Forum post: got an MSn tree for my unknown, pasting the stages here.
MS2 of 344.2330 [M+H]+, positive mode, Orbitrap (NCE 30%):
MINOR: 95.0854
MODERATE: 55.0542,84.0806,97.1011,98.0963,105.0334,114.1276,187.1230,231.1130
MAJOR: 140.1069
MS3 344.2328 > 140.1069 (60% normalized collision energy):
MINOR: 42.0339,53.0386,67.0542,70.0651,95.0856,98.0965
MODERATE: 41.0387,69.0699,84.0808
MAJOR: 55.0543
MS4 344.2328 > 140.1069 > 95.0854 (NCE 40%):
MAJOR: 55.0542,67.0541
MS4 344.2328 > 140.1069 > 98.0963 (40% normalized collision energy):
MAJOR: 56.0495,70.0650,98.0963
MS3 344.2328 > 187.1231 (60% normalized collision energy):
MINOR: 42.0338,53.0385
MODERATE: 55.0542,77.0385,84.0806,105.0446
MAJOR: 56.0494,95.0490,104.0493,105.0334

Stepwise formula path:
C20H30N3O2+ -(C12H16N2O)-> C8H14NO+ -(CH3NO)-> C7H11+
C20H30N3O2+ -(C12H16N2O)-> C8H14NO+ -(C2H2O)-> C6H12N+
C20H30N3O2+ -(C8H15NO2)-> C12H15N2+
Formula	C20H29N3O2
Smiles	CC(C)C1CCCN1C(=O)NC1CCN(C(=O)c2ccccc2)CC1
